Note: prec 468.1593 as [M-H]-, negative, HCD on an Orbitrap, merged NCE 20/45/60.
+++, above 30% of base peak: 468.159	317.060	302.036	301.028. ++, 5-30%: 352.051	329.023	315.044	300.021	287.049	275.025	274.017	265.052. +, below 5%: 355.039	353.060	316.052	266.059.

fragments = 317.060 C18H10ClN4-
formula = C24H25ClFN5O2
rdbe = 14
class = Organoheterocyclic compounds > Diazanaphthalenes > Benzodiazines
smiles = COc1cc2ncnc(Nc3ccc(F)c(Cl)c3)c2cc1NC(=O)C=CCN1CCCCC1
name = Dacomitinib
